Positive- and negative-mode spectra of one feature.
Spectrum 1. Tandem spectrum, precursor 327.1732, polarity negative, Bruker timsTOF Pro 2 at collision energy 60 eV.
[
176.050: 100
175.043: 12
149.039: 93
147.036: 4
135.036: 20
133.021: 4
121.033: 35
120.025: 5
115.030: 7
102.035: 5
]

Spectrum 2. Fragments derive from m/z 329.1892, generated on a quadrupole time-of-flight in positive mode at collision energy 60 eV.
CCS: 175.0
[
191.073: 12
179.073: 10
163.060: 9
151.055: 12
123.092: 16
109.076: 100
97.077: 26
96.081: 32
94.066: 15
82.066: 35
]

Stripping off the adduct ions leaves 328.1805 from 327.1732 as [M-H]-, 328.1819 from 329.1892 as [M+H]+.
1. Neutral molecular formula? C17H21FN6
2. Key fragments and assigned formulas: from the [M-H]- precursor, 175.043 C8H4FN4-, 147.036 C8H4FN2-, 121.033 C7H4FN-, 120.025 C7H3FN-, 102.035 C7H4N-
3. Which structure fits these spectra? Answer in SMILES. CCCn1nc(C)c(CNc2ccc(F)c(-c3nc[nH]n3)c2)c1C
